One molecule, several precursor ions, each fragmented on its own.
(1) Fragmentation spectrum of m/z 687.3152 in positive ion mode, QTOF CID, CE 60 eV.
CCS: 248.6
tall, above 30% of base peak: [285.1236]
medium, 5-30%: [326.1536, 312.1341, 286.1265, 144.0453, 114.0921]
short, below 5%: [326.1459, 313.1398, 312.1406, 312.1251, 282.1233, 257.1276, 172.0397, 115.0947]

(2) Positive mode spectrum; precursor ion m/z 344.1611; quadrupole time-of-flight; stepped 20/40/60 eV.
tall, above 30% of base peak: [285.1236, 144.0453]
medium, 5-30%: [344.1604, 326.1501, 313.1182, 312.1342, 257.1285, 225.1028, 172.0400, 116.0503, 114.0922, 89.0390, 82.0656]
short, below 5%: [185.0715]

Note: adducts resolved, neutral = 343.1540 from 687.3152 as [2M+H]+, 343.1538 from 344.1611 as [M+H]+.
Molecular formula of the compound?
C18H21N3O4
Product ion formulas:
from the [M+H]+ precursor, 313.1182 C17H17N2O4+, 285.1236 C16H17N2O3+, 144.0453 C9H6NO+, 116.0503 C8H6N+, 114.0922 C6H12NO+
Structure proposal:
c12ccccc1[nH]c(C(=O)N1CCCC1(COC)C(=O)NC)cc2=O
